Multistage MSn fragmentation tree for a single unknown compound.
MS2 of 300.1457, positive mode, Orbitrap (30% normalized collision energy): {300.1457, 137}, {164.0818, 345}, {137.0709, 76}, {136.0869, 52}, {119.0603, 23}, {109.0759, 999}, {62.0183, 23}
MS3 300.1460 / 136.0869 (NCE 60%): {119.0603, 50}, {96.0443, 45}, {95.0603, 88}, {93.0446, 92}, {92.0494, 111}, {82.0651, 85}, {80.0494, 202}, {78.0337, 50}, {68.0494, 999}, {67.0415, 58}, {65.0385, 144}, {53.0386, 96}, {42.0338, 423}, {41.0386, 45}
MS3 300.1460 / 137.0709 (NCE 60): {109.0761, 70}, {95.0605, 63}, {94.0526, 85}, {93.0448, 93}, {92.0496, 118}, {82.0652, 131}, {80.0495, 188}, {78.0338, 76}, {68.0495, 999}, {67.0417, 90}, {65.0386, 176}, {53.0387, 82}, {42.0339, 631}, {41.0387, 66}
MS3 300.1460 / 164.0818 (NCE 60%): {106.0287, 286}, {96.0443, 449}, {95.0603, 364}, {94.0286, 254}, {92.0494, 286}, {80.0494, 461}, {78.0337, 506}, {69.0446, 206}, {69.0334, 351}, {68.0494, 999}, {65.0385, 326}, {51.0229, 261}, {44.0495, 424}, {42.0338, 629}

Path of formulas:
C15H18N5O2+, minus C8H8N2O2 gives C7H10N3+
C15H18N5O2+, minus C8H9N3O gives C7H9N2O+
C15H18N5O2+, minus C7H8N2O gives C8H10N3O+
Adduct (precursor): [M+H]+. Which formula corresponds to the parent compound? C15H17N5O2. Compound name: 2-(1,3-dimethyl-1H-pyrazol-4-yl)-N-[3-(furan-2-yl)-1-methyl-1H-pyrazol-4-yl]acetamide. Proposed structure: Cc1nn(C)cc1CC(=O)Nc1cn(C)nc1-c1ccco1.
